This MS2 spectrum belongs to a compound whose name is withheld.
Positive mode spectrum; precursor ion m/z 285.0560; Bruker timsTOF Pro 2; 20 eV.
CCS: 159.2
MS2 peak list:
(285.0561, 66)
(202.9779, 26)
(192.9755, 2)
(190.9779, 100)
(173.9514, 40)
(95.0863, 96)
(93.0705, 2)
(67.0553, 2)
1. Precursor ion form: [M+H-H2O]+
2. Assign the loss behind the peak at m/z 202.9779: C6H10
3. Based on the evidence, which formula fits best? C13H16Cl2N2O2
4. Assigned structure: O=C(NCC1(O)CCCCC1)c1c(Cl)cncc1Cl
